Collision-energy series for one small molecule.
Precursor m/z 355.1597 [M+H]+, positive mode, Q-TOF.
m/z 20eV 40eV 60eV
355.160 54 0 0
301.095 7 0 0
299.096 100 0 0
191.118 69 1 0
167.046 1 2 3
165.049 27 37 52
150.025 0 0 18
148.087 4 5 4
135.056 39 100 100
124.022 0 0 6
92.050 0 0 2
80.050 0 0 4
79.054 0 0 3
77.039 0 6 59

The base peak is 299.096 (C15H15N4OS+) when the collision energy is low and 135.056 (C7H7N2O+) when it is high.
Which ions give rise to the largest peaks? 299.096 C15H15N4OS+, 191.118 C11H15N2O+, 165.049 C8H9N2S+, 150.025 C7H6N2S+, 135.056 C7H7N2O+, 77.039 C6H5+. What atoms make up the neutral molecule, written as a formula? C19H22N4OS. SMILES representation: CN(C(=O)c1cc(C2CC2)n(C(C)(C)C)n1)c1nc2ccccc2s1. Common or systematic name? N-(1,3-benzothiazol-2-yl)-1-tert-butyl-5-cyclopropyl-N-methyl-1H-pyrazole-3-carboxamide.
